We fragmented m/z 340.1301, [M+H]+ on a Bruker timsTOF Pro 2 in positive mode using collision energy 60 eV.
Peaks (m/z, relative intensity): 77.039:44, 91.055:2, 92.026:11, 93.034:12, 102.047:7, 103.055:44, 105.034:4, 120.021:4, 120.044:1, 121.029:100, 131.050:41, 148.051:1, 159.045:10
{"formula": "C18H17N3O4", "smiles": "C#CCOc1ccc(C(=O)N2CCc3[nH]nc(C(=O)OC)c3C2)cc1", "name": "methyl 5-[4-(prop-2-yn-1-yloxy)benzoyl]-1H,4H,5H,6H,7H-pyrazolo[4,3-c]pyridine-3-carboxylate"}
